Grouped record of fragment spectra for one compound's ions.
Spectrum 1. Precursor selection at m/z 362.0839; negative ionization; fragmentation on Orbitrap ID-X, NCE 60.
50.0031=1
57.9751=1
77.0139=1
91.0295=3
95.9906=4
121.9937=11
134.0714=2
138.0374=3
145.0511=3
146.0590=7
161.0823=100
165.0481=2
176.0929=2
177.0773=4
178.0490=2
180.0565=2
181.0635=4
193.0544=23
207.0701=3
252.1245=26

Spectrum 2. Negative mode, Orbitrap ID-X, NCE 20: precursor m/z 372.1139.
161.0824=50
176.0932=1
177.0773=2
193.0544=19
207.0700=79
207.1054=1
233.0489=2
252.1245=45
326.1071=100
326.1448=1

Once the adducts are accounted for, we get 327.1145 from 362.0839 as [M+Cl]-, 327.1157 from 372.1139 as [M+HCOO]-.
Formula: C16H17N5OS
Fragments: from the [M+HCOO]- precursor, 326.1071 C16H16N5OS-; 207.0700 C9H11N4S-; 193.0544 C8H9N4S-
Smiles: CC(C)c1nnc2ccc(SCC(=O)Nc3ccccc3)nn12
